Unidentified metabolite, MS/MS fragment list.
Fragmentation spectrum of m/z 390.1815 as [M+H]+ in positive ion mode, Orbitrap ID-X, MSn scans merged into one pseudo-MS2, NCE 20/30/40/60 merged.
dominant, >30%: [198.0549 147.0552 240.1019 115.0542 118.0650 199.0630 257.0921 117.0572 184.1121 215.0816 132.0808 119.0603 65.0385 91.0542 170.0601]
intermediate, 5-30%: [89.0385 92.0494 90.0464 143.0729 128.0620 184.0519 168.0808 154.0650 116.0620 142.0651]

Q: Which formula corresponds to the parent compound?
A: C23H23N3O3
Q: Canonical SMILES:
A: c1cccc2c1N(Cc1occc1C(=O)Nc1ccc(NC(C)=O)cc1)C(C)C2
